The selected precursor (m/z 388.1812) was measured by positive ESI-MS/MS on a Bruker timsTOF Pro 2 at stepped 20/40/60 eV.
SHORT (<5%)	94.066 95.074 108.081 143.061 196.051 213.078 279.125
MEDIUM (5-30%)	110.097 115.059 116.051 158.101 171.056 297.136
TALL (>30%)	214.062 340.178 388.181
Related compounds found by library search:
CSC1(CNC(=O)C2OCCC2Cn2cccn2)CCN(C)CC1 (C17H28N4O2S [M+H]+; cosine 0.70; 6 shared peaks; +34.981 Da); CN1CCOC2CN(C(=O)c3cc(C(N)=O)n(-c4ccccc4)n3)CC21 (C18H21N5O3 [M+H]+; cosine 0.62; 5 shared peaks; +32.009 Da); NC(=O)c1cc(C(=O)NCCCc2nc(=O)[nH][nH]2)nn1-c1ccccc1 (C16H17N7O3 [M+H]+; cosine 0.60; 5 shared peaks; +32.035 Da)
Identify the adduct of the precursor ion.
[M+H]+
Enter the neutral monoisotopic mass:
387.1729
From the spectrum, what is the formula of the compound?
C19H25N5O2S
Canonical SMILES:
CSC1(CNC(=O)c2cc(C(N)=O)n(-c3ccccc3)n2)CCN(C)CC1
